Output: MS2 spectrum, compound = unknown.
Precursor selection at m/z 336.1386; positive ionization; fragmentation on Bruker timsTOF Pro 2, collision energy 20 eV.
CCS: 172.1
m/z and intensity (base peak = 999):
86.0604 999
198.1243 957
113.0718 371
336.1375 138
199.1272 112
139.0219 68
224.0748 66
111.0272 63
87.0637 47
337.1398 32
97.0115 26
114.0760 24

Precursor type [M+H]+; M(neutral) = 336.1386 - 1.0073 = 335.1313 Da.
Accurate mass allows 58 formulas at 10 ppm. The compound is C16H21N3O3S (+2.9 ppm, 8 rings plus double bonds).
Product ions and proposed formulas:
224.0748 C11H14NO2S+, loss of C5H8N2O
198.1243 C9H16N3O2+, loss of C7H6OS
139.0219 C7H7OS+, loss of C9H15N3O2
113.0718 C5H9N2O+, loss of C11H13NO2S
111.0272 C6H7S+, loss of C10H15N3O3
86.0604 C4H8NO+, loss of C12H14N2O2S
Formula C16H21N3O3S - structure C(CC(=O)N1CCOCC1c1nnc(C(C)C)o1)c1ccsc1.
